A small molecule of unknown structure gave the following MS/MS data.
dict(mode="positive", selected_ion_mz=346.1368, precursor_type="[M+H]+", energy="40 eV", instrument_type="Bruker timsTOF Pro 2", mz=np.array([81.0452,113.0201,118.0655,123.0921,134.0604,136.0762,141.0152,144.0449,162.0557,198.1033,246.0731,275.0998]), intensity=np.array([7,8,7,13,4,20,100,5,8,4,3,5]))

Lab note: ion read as [M+H]+, so M = 346.1368 - 1.0073 = 345.1295 Da.
67 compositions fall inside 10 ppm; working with C18H17F2N3O2 (+1.9 ppm; RDBE 11).
Fragments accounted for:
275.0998 C15H13F2N2O+, loss of C3H5NO
144.0449 C9H6NO+, loss of C9H12F2N2O
141.0152 C7H3F2O+, loss of C11H15N3O
134.0604 C8H8NO+, loss of C10H10F2N2O
118.0655 C8H8N+, loss of C10H10F2N2O2
113.0201 C6H3F2+, loss of C12H15N3O2
81.0452 C4H5N2+, loss of C14H13F2NO2
Fragment-to-structure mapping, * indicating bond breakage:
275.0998 *N1CCc2ccc(NC(=O)c3ccc(F)c(F)c3)cc21
144.0449 *C(=O)N1CCc2ccc(*)cc21
141.0152 *C(=O)c1ccc(F)c(F)c1
118.0655 *c1ccc2c(c1)N(*)CC2
All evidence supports C18H17F2N3O2 with the connectivity c12cc(NC(=O)c3ccc(F)c(F)c3)ccc1CCN2C(=O)NCC.
